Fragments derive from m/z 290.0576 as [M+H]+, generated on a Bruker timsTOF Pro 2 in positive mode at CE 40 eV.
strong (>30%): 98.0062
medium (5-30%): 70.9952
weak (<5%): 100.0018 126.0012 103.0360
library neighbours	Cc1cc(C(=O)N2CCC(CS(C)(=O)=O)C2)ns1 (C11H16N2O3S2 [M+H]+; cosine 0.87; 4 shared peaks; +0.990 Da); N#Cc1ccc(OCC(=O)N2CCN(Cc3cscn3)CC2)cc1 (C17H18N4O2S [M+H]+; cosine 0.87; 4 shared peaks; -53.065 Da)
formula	C11H10F3N3OS
groups	thiazole, trifluoromethyl
smiles	FC(F)(F)C1(c2noc(Cc3cscn3)n2)CCC1
